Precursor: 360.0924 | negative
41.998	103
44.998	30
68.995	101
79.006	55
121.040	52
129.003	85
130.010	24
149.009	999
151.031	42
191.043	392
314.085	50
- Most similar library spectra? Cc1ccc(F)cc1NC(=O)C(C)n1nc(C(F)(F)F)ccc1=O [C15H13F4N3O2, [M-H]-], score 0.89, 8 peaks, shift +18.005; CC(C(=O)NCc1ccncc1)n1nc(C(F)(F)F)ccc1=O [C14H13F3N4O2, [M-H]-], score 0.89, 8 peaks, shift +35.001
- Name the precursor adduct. [M+HCOO]-
- Possible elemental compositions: C12H12F3N5O2 (-0.4 ppm), C10H23ClN3O2PS (+1.5 ppm), C7H13ClF3N9 (+2.4 ppm); 24 CHNOPSFCl formulas within 5 ppm
- what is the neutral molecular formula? C12H12F3N5O2
- For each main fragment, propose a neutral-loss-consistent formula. 121.040 C6H5N2O-; 79.006 C4HNO-; 68.995 CF3-; 41.998 CNO-
- Characteristic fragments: 41.998 = cyanate
- Rings/DBs: 8
- Best-matching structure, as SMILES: CC(C(=O)Nc1cnn(C)c1)n1nc(C(F)(F)F)ccc1=O
- MS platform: Orbitrap ID-X, MSn scans merged into one pseudo-MS2
- CE: NCE 15/20/40/60 merged
